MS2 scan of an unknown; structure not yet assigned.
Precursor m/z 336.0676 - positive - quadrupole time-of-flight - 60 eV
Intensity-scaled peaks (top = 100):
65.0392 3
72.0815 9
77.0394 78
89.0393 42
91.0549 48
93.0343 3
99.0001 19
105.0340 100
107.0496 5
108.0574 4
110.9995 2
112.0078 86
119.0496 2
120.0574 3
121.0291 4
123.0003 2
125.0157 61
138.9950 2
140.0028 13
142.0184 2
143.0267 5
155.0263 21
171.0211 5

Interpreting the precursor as [M+H]+ gives M = 336.0676 - 1.0073, i.e. 335.0603 Da.
The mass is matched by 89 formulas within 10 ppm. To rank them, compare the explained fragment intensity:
C11H17N3O5S2 -1.9 ppm, 100%
C13H18ClNO5S +2.7 ppm, 100%
C16H15Cl2N3O +3.3 ppm, 100%
C15H9N7OS +4.2 ppm, 100%
Coverage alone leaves C13H18ClNO5S and C11H17N3O5S2 tied. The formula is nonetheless C13H18ClNO5S (+2.7 ppm, RDBE 5).
Observed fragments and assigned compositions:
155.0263 C8H8ClO+, loss of C5H11NO4S
140.0028 C2H6NO4S+, loss of C11H13ClO
125.0157 C7H6Cl+, loss of C6H13NO5S; chlorobenzyl
112.0078 CH6NO3S+, loss of C12H13ClO2
105.0340 C7H5O+, loss of C6H14ClNO4S
91.0549 C7H7+, loss of C6H12ClNO5S
89.0393 C7H5+, loss of C6H14ClNO5S
77.0394 C6H5+, loss of C7H14ClNO5S; phenyl
72.0815 C4H10N+, loss of C9H9ClO5S
Product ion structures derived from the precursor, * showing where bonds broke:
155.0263 *c1cc(Cl)c(OC)cc1C
140.0028 *N(CC(=O)O)S(*)(=O)=O
125.0157 *c1cc(Cl)c(*)cc1C
72.0815 *CN(*)CCC
Note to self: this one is CCCN(CC(=O)O)S(=O)(=O)c1cc(Cl)c(OC)cc1C, C13H18ClNO5S.
